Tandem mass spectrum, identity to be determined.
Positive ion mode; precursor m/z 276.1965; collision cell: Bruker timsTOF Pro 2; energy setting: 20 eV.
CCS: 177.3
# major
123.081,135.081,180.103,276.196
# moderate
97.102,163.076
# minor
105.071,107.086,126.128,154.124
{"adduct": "[M+H]+", "formula": "C17H25NO2", "groups": "amide; benzene ring", "smiles": "C1(NC(=O)COc2cc(C)cc(C)c2)CCCCCC1"}
